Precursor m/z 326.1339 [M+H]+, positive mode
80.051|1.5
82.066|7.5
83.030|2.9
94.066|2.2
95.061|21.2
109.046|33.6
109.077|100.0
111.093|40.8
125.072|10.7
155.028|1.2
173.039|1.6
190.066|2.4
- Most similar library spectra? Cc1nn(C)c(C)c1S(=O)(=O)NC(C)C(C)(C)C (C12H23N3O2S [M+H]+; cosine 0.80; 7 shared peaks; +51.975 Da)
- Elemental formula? C15H20FN3O2S
- Any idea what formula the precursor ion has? C15H21FN3O2S+
- MS2 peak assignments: 111.093 C6H11N2+; 109.046 C7H6F+
- Inferred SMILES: Cc1nn(C)c(C)c1S(=O)(=O)NC(C)Cc1ccccc1F
- Instrument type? Bruker timsTOF Pro 2
- CE: 60 eV
- Collision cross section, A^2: 165.0
